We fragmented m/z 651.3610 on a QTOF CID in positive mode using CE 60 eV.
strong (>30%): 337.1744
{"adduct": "[2M+Na]+", "formula": "C16H22N6O", "precursor_ion": "C32H44N12NaO2+", "rdbe": "9"}
